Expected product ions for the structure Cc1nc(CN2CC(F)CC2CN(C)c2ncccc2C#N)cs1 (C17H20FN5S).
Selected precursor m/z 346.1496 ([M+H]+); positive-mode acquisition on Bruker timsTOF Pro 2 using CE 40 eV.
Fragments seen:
70.9960; 9 / 112.0221; 100 / 146.0719; 4 / 183.0798; 3 / 193.0799; 3 / 198.1034; 9 / 204.0938; 4 / 213.0861; 20
Ion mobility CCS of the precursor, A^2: 176.4
